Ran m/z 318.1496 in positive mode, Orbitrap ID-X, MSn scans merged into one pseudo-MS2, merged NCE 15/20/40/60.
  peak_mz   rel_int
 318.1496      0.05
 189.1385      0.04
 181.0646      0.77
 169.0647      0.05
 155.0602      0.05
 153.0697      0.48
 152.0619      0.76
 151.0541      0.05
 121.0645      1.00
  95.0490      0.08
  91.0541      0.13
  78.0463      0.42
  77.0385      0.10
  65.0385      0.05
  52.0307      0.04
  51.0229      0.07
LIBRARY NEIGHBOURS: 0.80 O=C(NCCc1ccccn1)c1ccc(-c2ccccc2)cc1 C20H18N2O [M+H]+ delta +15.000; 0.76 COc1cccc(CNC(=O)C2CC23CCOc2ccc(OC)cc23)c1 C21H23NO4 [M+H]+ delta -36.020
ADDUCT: [M+H]+
CANDIDATE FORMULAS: C18H20FNO3 (-1.3 ppm), C21H19NO2 (+2.3 ppm), C11H20FN7OS (-3.4 ppm), C11H17F2N7O2 (+3.6 ppm), C15H21F2NO4 (-4.9 ppm); 20 CHNOPSFCl formulas within 5 ppm
FORMULA: C21H19NO2
FRAGMENTS: 181.0646 C13H9O+; 153.0697 C12H9+; 152.0619 C12H8+; 121.0645 C8H9O+; 78.0463 C6H6+
DIAGNOSTIC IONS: 121.0645 = methoxybenzyl, 91.0541 = benzyl/tropylium, 77.0385 = phenyl
RDBE: 13
SMILES: COc1ccc(CNC(=O)c2ccccc2-c2ccccc2)cc1
